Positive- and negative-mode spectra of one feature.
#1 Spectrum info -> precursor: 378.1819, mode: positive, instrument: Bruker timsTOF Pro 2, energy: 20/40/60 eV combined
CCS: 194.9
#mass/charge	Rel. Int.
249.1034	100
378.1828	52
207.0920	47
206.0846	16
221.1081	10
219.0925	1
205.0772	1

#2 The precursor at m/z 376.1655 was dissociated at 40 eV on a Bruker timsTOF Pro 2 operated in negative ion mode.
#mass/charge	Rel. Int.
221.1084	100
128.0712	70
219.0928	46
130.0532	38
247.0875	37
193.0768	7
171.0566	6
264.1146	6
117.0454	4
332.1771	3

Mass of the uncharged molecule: 377.1746 from 378.1819 as [M+H]+, 377.1728 from 376.1655 as [M-H]-.
Empirical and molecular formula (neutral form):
C22H23N3O3
Peak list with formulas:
from the [M-H]- precursor, 247.0875 C16H11N2O-, 221.1084 C15H13N2-, 219.0928 C15H11N2-, 130.0532 C8H6N2-, 128.0712 C6H10NO2-
Name:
3-methyl-1-[3-(1-phenyl-1H-1,3-benzodiazol-2-yl)propanoyl]pyrrolidine-3-carboxylic acid
Resolved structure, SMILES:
C(Cc1nc2ccccc2n1-c1ccccc1)C(=O)N1CCC(C)(C(=O)O)C1
